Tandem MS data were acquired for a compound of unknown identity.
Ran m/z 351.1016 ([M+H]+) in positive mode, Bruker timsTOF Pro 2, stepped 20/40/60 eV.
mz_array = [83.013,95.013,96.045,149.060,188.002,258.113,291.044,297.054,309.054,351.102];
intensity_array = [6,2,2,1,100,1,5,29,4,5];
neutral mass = 350.0936
precursor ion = C16H19N2O5S+
fragments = 309.054 C13H13N2O5S+, 297.054 C12H13N2O5S+, 291.044 C13H11N2O4S+, 188.002 C6H6NO4S+
formula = C16H18N2O5S
rdbe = 9
groups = amide; sulfonamide; benzene ring; furan
smiles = CNS(=O)(=O)c1cc(C(=O)Nc2ccccc2OCC2CC2)co1
